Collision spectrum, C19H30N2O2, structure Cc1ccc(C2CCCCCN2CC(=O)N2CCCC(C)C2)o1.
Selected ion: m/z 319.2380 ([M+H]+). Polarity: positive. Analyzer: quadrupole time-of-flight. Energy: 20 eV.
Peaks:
strong (>30%): 319.2381 163.1127 223.1813 192.1390
medium (5-30%): 157.1346 100.1129 237.1961 95.0499
weak (<5%): 96.0809 301.2260 161.0967 135.0810
Collision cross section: 179.4
